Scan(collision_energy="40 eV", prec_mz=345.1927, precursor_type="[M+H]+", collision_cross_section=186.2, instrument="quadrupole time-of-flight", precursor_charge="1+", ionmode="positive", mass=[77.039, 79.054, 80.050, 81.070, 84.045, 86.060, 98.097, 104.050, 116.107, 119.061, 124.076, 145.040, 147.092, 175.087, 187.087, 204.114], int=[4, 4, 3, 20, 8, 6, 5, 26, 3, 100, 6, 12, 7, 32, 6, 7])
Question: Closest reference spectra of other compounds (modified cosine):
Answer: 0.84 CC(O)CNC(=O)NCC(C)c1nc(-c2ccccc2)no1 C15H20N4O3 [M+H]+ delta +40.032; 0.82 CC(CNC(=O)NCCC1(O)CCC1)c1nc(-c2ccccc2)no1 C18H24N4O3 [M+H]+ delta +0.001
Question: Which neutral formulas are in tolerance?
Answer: C18H24N4O3 (+1.7 ppm), C16H29N2O4P (-3.1 ppm), C17H29ClN2O3 (-3.6 ppm), C11H21FN10O2 (+6.2 ppm), C11H29FN6OS2 (+7.5 ppm); 43 CHNOPSFCl formulas within 10 ppm
Question: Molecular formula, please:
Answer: C18H24N4O3
Question: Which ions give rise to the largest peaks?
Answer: 175.087 C10H11N2O+, 119.061 C7H7N2+, 104.050 C7H6N+
Question: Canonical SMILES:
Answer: CC(CNC(=O)NCC1CCC(O)C1)c1nc(-c2ccccc2)no1
Question: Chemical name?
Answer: 3-[(3-hydroxycyclopentyl)methyl]-1-[2-(3-phenyl-1,2,4-oxadiazol-5-yl)propyl]urea
